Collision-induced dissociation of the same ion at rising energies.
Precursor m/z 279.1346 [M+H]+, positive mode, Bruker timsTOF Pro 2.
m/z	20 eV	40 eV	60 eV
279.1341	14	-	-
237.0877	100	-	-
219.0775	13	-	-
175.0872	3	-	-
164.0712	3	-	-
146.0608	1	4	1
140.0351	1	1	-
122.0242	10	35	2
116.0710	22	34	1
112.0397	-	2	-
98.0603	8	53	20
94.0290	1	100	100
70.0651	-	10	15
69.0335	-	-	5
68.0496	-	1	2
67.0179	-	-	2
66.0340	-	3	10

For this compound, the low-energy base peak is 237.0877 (C11H13N2O4+) and the high-energy base peak is 94.0290 (C5H4NO+).
fragments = 237.0877 C11H13N2O4+, 219.0775 C11H11N2O3+, 122.0242 C6H4NO2+, 116.0710 C5H10NO2+, 98.0603 C5H8NO+, 94.0290 C5H4NO+, 70.0651 C4H8N+
formula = C14H18N2O4
name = 1-[3-(propan-2-yloxy)pyridine-2-carbonyl]pyrrolidine-3-carboxylic acid
smiles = CC(C)Oc1cccnc1C(=O)N1CCC(C(=O)O)C1
